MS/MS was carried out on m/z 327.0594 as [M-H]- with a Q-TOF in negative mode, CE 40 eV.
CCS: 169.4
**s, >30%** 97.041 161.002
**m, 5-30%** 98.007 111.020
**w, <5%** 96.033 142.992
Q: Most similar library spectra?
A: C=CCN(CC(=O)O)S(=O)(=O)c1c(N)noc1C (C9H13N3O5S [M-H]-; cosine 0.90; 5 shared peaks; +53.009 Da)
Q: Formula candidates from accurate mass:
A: C12H16N4O3S2 (+0.9 ppm), C10H17ClN2O8 (-2.0 ppm), C9H14F6N2O2S (-4.1 ppm), C19H17ClOS (-6.7 ppm); 92 CHNOPSFCl formulas within 10 ppm
Q: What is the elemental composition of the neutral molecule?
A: C12H16N4O3S2
Q: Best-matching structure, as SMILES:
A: Cc1cnc(C(NS(=O)(=O)c2c(N)noc2C)C2CC2)s1
Q: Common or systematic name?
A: 3-amino-N-[cyclopropyl(5-methyl-1,3-thiazol-2-yl)methyl]-5-methyl-1,2-oxazole-4-sulfonamide
